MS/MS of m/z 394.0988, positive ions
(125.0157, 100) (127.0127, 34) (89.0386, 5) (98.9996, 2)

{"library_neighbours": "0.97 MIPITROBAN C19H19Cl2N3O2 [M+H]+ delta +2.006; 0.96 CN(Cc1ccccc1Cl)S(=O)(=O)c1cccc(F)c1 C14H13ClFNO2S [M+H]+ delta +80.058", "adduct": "[M+H]+", "formula": "C18H20ClN3O3S", "smiles": "c1cccc(Cn2cc(C(=O)NC3(C(=O)OC)CCSCC3)cn2)c1Cl", "instrument": "Bruker timsTOF Pro 2", "collision_energy": "60 eV", "ccs": "192.3"}
